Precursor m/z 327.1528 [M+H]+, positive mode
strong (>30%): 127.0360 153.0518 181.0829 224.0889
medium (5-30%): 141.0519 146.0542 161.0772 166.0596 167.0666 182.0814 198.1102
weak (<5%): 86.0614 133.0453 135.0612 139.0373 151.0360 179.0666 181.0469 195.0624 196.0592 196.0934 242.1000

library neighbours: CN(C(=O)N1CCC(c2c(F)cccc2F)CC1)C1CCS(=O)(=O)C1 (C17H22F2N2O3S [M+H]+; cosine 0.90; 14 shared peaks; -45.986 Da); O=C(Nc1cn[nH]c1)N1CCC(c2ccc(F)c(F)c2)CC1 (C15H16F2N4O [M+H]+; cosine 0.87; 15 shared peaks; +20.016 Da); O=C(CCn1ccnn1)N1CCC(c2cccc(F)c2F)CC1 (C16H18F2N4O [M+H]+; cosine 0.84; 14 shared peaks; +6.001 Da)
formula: C16H20F2N2O3
fragments: 224.0889 C12H12F2NO+; 198.1102 C11H14F2N+; 182.0814 C9H12NO3+; 181.0829 C11H11F2+; 167.0666 C10H9F2+; 153.0518 C9H7F2+; 141.0519 C8H7F2+; 127.0360 C7H5F2+
smiles: CC(CNC(=O)N1CCC(c2cccc(F)c2F)CC1)C(=O)O
instrument: Bruker timsTOF Pro 2
collision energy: 40 eV
ccs: 177.1
